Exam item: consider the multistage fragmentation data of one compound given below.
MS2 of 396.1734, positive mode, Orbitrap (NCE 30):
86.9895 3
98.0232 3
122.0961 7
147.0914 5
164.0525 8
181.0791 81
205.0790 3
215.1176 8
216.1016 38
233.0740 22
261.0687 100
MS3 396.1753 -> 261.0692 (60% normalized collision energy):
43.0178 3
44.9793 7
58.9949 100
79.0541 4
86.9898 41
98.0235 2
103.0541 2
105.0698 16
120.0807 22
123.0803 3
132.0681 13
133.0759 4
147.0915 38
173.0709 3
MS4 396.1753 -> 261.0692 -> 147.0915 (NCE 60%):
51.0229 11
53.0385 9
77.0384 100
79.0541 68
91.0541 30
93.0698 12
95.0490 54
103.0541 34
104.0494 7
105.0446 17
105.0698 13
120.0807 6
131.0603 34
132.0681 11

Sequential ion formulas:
C22H26N3O2S+ -(C9H13N)-> C13H13N2O2S+ -(C4H2O2S)-> C9H11N2+
Which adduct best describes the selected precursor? [M+H]+
Best-fit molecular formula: C22H25N3O2S
Can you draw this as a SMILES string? Cc1cc(C)c(NC(=O)CC2SC(Nc3ccc(C)c(C)c3)=NC2=O)c(C)c1
